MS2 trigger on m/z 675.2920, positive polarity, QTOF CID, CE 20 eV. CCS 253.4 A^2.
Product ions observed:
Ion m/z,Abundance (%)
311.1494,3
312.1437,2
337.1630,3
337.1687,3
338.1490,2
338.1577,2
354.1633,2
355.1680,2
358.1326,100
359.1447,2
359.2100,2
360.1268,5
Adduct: [2M+H]+
Formula: C19H19N3O3
Rdbe: 12
